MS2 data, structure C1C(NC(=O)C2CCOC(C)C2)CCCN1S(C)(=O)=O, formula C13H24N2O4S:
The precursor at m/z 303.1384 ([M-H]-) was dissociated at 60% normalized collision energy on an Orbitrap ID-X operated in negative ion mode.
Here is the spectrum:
mz,intensity,formula
41.9981,999,CNO-
63.9619,458,O2S-
78.9854,524,CH3O2S-
93.9963,534,CH4NO2S-
98.0606,209,C5H8NO-
181.1340,714,C10H17N2O-
195.1494,572,C11H19N2O-
225.1604,303,C12H21N2O2-
